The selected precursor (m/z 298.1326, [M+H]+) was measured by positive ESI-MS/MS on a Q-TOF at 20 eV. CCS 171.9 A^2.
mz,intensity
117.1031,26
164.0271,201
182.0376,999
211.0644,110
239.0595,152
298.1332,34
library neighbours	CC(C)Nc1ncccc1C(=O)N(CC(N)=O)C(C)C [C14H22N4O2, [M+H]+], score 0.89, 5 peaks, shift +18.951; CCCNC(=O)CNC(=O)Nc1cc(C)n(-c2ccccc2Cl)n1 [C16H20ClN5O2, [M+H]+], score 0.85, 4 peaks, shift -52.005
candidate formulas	C14H20ClN3O2 (+3.1 ppm), C20H15N3 (-4.3 ppm), C7H14F3N9O (-6.8 ppm), C7H16F5N5O2 (+9.8 ppm), C11H20FNO7 (+9.9 ppm); 28 CHNOPSFCl formulas within 10 ppm
formula	C14H20ClN3O2
rdbe	6
name	2-{[5-chloro-2-(ethylamino)phenyl]formamido}-N-ethyl-N-methylacetamide
smiles	CCNc1ccc(Cl)cc1C(=O)NCC(=O)N(C)CC
